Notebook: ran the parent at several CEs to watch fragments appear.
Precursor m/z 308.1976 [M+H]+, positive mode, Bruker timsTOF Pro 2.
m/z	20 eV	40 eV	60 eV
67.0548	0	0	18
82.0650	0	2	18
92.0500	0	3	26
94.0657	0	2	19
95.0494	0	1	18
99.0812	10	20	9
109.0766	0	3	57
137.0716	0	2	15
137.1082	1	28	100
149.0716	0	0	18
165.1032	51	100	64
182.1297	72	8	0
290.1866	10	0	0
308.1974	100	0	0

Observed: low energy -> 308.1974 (C16H26N3O3+) base peak; high energy -> 137.1082 (C8H13N2+) base peak.
fragments: 182.1297 C9H16N3O+, 165.1032 C9H13N2O+, 149.0716 C8H9N2O+, 137.1082 C8H13N2+, 137.0716 C7H9N2O+, 109.0766 C6H9N2+, 99.0812 C6H11O+, 95.0494 C6H7O+
formula: C16H25N3O3
smiles: O=c1[nH]nc(CC)c(CC)c1CNC(=O)C1CCCOC1C
